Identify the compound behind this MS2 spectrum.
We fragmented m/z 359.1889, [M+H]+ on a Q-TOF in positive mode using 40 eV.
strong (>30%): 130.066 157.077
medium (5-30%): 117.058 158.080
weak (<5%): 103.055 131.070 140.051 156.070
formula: C19H23FN4O2
smiles: O=C(C1CC(F)CN1Cc1ccnn1-c1ccccc1)N1CCOCC1
